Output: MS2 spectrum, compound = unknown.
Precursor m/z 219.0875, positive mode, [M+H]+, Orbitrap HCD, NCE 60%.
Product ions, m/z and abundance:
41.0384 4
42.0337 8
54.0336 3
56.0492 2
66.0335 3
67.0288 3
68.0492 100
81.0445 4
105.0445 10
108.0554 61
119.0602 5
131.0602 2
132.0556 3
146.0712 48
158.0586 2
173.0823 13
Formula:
C10H10N4O2
Which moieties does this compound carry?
carboxylic acid, pyrazole, pyrimidine
Best-matching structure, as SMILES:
Cc1cnc(-c2ccn(C)n2)nc1C(=O)O
